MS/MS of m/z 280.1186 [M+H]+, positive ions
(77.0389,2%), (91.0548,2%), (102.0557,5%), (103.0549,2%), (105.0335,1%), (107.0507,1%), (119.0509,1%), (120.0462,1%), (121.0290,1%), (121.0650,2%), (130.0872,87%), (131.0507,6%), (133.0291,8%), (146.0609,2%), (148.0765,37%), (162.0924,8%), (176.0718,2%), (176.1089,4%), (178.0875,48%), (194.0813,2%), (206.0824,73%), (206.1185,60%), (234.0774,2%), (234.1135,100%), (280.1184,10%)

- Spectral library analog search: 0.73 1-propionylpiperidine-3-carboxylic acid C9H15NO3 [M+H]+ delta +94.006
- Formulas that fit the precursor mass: C10H13F4N5 (+2.2 ppm), C14H17NO5 (+2.3 ppm), C9H18ClF4N3 (-4.4 ppm), C9H17F4NO4 (+7.0 ppm), C13H18N3O2P (-8.4 ppm); 19 CHNOPSFCl formulas within 10 ppm
- Predicted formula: C14H17NO5
- rdbe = 7
- Structural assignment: CCOCC(=O)N1CCOc2ccccc2C1C(=O)O
- Which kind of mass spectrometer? Bruker timsTOF Pro 2
- CE: 20/40/60 eV combined
- Collision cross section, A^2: 160.7
